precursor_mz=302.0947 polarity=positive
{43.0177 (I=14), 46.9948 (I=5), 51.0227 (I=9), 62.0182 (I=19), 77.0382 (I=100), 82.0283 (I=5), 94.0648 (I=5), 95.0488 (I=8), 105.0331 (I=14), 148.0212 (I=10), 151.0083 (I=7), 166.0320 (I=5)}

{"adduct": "[M+H]+", "formula": "C15H15N3O2S", "diagnostic_ions": "77.0382 = phenyl", "smiles": "CSc1ccccc1NC(=O)c1cc2c(nn1)CCOC2", "instrument": "Orbitrap ID-X", "collision_energy": "NCE 60%"}
